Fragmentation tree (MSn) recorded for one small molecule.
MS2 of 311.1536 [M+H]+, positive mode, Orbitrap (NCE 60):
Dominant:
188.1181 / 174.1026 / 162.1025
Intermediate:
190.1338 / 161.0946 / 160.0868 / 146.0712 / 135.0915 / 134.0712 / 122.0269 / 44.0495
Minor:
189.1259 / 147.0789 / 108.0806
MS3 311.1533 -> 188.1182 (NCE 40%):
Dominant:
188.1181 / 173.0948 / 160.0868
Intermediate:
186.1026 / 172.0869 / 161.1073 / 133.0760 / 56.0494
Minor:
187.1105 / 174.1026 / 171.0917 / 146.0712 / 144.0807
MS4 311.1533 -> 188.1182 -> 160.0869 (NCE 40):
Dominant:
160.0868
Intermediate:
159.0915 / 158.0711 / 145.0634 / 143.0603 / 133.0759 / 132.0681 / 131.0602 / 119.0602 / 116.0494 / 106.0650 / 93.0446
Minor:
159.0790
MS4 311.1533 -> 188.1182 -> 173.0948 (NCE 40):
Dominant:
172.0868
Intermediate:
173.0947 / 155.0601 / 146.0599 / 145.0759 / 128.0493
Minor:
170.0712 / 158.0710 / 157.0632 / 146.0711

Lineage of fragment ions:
C14H23N4O2S+ -(C3H9NO2S)-> C11H14N3+ -(C2H4)-> C9H10N3+
C14H23N4O2S+ -(C3H9NO2S)-> C11H14N3+ -(CH3)-> C10H11N3+
What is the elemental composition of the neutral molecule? C14H22N4O2S
Structure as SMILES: n1cnc2c(c1N1CC(CN(C)S(C)(=O)=O)C1)CCCC2
Chemical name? N-methyl-N-{[1-(5,6,7,8-tetrahydroquinazolin-4-yl)azetidin-3-yl]methyl}methanesulfonamide
